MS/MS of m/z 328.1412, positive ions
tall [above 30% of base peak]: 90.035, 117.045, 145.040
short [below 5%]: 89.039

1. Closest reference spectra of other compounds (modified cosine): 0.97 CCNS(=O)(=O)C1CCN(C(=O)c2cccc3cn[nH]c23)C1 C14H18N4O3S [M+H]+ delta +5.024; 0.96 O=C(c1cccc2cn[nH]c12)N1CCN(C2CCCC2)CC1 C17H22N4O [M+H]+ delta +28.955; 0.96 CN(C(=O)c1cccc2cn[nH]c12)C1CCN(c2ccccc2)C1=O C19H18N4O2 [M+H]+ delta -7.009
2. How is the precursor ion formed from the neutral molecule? [M+H]+
3. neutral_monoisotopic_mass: 327.1331
4. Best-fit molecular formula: C16H17N5O3
5. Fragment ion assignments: 145.040 C8H5N2O+, 117.045 C7H5N2+
6. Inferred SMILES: Cn1cc(OC2CN(C(=O)c3cccc4cn[nH]c34)CC2O)cn1
7. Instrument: Bruker timsTOF Pro 2
8. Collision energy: 60 eV
9. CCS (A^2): 179.4
